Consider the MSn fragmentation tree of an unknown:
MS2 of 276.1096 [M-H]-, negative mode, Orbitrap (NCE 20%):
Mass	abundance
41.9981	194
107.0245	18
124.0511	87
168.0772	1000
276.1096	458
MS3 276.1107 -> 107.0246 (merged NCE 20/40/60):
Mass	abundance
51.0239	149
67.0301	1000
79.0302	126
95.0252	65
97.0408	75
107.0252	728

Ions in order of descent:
C12H14N5O3- -(C7H11N3O2)-> C5H3N2O-
1. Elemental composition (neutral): C12H15N5O3
2. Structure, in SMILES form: O=C(Cc1ccn[nH]1)N1CCC(c2n[nH]c(=O)o2)CC1
